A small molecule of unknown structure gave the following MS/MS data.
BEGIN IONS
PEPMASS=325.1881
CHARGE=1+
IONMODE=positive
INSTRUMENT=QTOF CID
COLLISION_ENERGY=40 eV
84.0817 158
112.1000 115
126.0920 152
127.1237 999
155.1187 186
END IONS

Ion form [M+H]+; neutral M computed as 325.1881 - 1.0073 = 324.1808.
Of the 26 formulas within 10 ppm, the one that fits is C15H24N4O4 (+3.3 ppm, RDBE 6).
Candidate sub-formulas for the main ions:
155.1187 C8H15N2O+, loss of C7H10N2O3
127.1237 C7H15N2+, loss of C8H10N2O4
126.0920 C7H12NO+, loss of C8H13N3O3
112.1000 C6H12N2+, loss of C9H13N2O4
84.0817 C5H10N+, loss of C10H15N3O4
Annotated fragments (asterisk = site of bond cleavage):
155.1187 *CN1CCN(C)C(=O)C1(C)C
126.0920 *CCN(C)C(=O)C(*)(C)C
What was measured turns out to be COC1(c2nnc(CN3CCN(C)C(=O)C3(C)C)o2)CCOC1, i.e. C15H24N4O4.
